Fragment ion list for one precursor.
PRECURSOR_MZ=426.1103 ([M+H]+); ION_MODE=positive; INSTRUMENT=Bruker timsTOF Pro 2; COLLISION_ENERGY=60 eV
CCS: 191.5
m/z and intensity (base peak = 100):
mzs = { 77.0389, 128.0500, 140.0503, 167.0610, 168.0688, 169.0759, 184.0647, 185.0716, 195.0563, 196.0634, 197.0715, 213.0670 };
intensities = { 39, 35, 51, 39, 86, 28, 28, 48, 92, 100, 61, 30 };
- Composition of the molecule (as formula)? C19H18F3N3O3S
- Top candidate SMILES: c12ncc(S(=O)(=O)N3CCC(C(F)(F)F)C3(C)C)cc1c(-c1ccccc1)no2
